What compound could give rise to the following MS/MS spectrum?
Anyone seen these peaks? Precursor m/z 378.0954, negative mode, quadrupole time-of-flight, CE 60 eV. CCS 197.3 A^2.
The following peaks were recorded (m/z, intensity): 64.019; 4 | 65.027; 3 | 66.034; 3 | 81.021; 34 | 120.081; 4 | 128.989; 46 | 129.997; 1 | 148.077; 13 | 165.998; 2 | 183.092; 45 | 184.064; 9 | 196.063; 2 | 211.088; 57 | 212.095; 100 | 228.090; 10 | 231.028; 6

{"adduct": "[M-H]-", "formula": "C17H21N3O3S2", "smiles": "CCc1cccc(NC(=O)c2cc(S(=O)(=O)N3CCSCC3)c[nH]2)c1"}
